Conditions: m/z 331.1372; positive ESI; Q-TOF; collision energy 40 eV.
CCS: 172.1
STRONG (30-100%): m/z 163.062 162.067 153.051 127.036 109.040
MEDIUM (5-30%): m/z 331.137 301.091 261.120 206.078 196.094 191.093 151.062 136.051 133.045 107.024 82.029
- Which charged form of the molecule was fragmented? [M+H]+
- Which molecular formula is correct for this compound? C17H16F2N4O
- functional_groups: aniline nitrogen, benzene ring, piperidine, pyrimidine, aryl fluoride
- Canonical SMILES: Cc1noc2ncnc(N3CCCC(c4cc(F)ccc4F)C3)c12
- Identity: 3-(2,5-difluorophenyl)-1-{3-methyl-[1,2]oxazolo[5,4-d]pyrimidin-4-yl}piperidine
